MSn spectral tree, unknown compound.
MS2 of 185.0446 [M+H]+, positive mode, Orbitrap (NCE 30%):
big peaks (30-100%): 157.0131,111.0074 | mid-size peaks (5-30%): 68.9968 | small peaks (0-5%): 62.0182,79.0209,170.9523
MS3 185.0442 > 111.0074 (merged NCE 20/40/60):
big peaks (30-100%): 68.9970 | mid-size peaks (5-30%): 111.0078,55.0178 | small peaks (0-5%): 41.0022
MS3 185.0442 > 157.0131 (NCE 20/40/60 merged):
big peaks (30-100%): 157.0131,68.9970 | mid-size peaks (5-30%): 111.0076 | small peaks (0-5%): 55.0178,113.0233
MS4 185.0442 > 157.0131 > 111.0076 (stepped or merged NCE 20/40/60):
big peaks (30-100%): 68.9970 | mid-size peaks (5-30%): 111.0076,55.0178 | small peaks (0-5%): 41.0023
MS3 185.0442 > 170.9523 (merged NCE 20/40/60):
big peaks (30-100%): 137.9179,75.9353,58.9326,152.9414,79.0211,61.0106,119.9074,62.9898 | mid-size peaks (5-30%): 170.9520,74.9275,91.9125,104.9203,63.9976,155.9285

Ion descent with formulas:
C8H9O5+ -(C3H6O2)-> C5H3O3+
C8H9O5+ -(C2H4)-> C6H5O5+ -(CH2O2)-> C5H3O3+
Formula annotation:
C8H8O5
Structure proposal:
O(CC)c1cc(C(=O)O)oc(=O)c1
